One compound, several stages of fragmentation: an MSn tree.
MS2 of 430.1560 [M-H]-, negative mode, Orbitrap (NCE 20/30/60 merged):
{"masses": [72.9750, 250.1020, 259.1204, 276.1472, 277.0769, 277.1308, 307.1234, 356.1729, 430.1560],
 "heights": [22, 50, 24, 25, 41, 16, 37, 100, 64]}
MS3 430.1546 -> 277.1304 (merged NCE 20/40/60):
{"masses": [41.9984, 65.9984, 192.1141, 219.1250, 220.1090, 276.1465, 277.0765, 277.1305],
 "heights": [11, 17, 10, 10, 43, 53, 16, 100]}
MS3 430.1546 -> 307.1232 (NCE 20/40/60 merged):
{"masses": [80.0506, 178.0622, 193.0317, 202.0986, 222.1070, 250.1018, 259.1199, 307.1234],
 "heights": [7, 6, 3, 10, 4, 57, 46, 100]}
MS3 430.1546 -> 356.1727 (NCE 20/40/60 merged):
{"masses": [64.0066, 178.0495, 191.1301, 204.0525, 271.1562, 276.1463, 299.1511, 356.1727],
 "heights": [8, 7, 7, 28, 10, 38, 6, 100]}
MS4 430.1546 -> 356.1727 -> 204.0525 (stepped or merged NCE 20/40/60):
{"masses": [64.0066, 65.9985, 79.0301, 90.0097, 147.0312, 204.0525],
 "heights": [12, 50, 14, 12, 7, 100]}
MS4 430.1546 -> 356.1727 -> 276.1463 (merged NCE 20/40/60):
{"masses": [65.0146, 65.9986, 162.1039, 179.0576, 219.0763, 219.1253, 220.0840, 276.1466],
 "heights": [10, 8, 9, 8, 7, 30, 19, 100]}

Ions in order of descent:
C20H24N5O4S- -(C6H5NO2)-> C14H19N4O2S-
FORMULA: C20H25N5O4S
SMILES: Cn1c(=O)c2c(SCC(=O)NCc3ccco3)nc(CC(C)(C)C)nc2n(C)c1=O
